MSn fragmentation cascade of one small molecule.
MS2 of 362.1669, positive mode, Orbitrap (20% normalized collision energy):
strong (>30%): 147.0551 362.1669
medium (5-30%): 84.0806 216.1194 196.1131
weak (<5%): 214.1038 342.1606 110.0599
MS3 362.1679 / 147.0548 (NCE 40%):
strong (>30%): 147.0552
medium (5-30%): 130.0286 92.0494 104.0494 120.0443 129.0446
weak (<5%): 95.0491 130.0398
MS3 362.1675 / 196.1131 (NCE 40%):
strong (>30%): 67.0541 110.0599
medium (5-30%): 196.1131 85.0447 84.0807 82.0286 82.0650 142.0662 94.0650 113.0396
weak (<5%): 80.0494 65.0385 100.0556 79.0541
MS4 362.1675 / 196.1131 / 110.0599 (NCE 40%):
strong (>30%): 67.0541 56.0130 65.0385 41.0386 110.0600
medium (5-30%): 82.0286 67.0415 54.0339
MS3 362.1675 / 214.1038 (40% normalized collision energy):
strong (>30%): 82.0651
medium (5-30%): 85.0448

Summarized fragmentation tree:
C19H22F2N3O2+, minus C11H15F2NO gives C8H7N2O+
C19H22F2N3O2+, minus C8H7FN2O gives C11H15FNO+, minus C5H7F gives C6H8NO+
C19H22F2N3O2+, minus C8H8N2O gives C11H14F2NO+
Adduct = [M+H]+
Formula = C19H21F2N3O2
Smiles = O=C(CC1CC(F)(F)C1)N1CCC(n2cnc3ccccc3c2=O)CC1
